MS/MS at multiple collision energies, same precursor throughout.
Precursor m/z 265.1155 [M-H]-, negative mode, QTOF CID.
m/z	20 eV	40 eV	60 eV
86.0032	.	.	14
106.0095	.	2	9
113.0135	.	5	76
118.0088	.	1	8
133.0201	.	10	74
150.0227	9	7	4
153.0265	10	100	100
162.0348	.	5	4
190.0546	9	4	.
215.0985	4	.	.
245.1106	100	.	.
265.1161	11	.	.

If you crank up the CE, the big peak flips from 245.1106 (C14H14FN2O-) to 153.0265 (C7H3F2N2-).
Question: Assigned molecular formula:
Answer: C14H16F2N2O
Question: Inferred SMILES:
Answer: c1(F)cc(C#N)cc(F)c1NC1CCCC1(C)CO
Question: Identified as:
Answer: 3,5-difluoro-4-{[2-(hydroxymethyl)-2-methylcyclopentyl]amino}benzonitrile
